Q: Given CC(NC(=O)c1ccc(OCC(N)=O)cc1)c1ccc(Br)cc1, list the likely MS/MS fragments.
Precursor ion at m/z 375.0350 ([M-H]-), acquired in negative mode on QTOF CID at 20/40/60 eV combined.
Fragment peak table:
major (above 30% of base peak) at m/z 92.027, 317.031, 318.013, 375.036.
moderate (5-30%) at m/z 78.919, 93.035, 120.020.
minor (below 5%) at m/z 105.034, 117.045, 134.050.
